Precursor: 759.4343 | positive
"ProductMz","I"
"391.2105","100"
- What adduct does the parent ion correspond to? [2M+Na]+
- Deduce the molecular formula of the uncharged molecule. C21H28N4O2
- Instrument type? Bruker timsTOF Pro 2
- Energy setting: 60 eV
- Collision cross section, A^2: 280.9
